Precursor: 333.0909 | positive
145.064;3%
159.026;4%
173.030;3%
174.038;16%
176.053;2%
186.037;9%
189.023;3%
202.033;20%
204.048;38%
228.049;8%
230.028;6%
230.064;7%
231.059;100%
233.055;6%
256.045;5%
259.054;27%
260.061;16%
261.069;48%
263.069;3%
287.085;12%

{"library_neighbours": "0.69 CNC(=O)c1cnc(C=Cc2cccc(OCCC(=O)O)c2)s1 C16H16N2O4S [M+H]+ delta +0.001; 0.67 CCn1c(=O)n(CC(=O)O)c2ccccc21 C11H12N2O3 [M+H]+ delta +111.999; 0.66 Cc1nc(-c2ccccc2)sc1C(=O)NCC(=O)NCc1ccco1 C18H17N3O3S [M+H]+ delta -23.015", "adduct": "[M+H]+", "formula": "C16H16N2O4S", "precursor_ion": "C16H17N2O4S+", "fragments": "287.085 C15H15N2O2S+, 261.069 C13H13N2O2S+, 260.061 C13H12N2O2S+, 259.054 C13H11N2O2S+, 231.059 C12H11N2OS+, 204.048 C11H10NOS+, 202.033 C11H8NOS+, 174.038 C10H8NS+", "smiles": "CNC(=O)c1cnc(C=Cc2cccc(OC(C)C(=O)O)c2)s1", "name": "2-(3-{2-[5-(methylcarbamoyl)-1,3-thiazol-2-yl]ethenyl}phenoxy)propanoic acid", "instrument": "Bruker timsTOF Pro 2", "collision_energy": "40 eV", "ccs": "188.3"}
